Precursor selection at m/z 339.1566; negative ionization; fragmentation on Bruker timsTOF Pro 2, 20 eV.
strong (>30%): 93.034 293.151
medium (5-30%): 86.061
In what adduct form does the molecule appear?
[M+HCOO]-
Composition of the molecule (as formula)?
C15H22N2O4
Elucidated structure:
CC(CNC(=O)N1CCOC(CO)C1)Oc1ccccc1
